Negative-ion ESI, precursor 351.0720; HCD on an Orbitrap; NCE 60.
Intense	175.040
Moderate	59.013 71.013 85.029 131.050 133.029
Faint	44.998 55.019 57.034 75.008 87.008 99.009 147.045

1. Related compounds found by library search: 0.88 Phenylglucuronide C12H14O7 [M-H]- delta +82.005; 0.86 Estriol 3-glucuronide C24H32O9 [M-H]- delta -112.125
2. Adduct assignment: [M-H]-
3. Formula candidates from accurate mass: C10H9FN10O4 (+0.1 ppm), C16H16O9 (-0.4 ppm), C13H16F3N2O4P (-2.0 ppm), C14H16ClF3N2O3 (-2.5 ppm), C11H19F3O7S (-3.1 ppm); 63 CHNOPSFCl formulas within 5 ppm
4. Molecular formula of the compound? C16H16O9
5. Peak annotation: 175.040 C10H7O3-, 71.013 C3H3O2-, 59.013 C2H3O2-
6. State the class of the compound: Phenylpropanoids and polyketides > Coumarins and derivatives > Coumarin glycosides
7. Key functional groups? carboxylic acid, alcohol, glycoside, benzene ring
8. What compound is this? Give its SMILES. OC1C(Oc2ccc3c(C)cc(=O)oc3c2)OC(C(=O)O)C(O)C1O
9. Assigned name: 4-Methylumbelliferylglucuronide
